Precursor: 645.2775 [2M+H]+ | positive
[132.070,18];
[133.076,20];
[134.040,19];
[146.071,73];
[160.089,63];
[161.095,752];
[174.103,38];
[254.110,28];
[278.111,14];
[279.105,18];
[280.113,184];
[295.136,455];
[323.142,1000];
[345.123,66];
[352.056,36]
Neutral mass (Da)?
322.1342
State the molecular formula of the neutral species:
C17H15FN6
Identify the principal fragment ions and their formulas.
323.142 C17H16FN6+
Substructures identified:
aniline nitrogen; nitrile; benzene ring; aryl fluoride
Translate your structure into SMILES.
Cc1ccc(NCc2cc(C#N)ccc2F)cc1-n1nnnc1C
MS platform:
Bruker timsTOF Pro 2
Which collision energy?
20/40/60 eV combined
CCS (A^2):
245.2
